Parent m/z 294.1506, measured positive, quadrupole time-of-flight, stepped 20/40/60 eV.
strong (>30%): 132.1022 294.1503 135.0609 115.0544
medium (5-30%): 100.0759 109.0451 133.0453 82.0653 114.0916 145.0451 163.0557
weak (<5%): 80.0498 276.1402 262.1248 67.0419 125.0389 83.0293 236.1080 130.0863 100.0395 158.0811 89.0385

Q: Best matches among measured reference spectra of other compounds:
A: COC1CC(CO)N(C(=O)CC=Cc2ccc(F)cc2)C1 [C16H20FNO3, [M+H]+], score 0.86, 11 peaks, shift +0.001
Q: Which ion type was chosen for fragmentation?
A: [M+H]+
Q: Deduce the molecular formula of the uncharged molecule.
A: C16H20FNO3
Q: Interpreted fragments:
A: 135.0609 C9H8F+; 132.1022 C6H14NO2+; 115.0544 C9H7+
Q: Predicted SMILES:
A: COC1CC(CO)N(C(=O)CC=Cc2ccccc2F)C1
